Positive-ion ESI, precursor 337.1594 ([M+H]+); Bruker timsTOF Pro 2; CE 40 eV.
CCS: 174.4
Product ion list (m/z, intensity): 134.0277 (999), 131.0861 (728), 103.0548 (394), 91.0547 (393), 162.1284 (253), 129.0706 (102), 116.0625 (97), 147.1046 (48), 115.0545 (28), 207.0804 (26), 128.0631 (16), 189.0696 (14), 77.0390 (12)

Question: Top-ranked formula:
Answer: C17H24N2O3S
Question: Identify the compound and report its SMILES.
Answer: CN(CC1(c2ccccc2)CC1)C(=O)CCN1CCCS1(=O)=O
